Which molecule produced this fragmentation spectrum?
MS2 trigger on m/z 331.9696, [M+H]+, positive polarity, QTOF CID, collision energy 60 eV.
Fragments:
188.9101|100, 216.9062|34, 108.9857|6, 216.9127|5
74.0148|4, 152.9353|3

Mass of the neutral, [M+H]+ basis: 331.9696 - 1.0073 = 330.9623 Da
Elemental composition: C12H11BrClNO3, +3.7 ppm, RDBE 7.
Product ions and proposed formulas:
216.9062 C7H3BrClO+, loss of C5H9NO2
188.9101 C6H3BrCl+, loss of C6H9NO3
108.9857 C6H2Cl+, loss of C6H10BrNO3
74.0148 C6H2+, loss of C6H10BrClNO3
Which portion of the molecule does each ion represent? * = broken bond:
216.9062 *C(=O)c1cc(Br)ccc1Cl
188.9101 *c1cc(Br)ccc1Cl
108.9857 *c1ccc(Cl)c(*)c1
Best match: O=C(O)C1CCCN1C(=O)c1cc(Br)ccc1Cl [C12H11BrClNO3]
